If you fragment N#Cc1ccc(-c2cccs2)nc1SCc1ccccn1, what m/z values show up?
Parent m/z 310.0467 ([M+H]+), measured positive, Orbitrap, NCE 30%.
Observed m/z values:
mass_to_charge = [92.0491,93.0571,124.0214,187.0324,276.0594,277.0671,310.0470]
RelativeIntensity = [2,7,5,5,35,100,32]
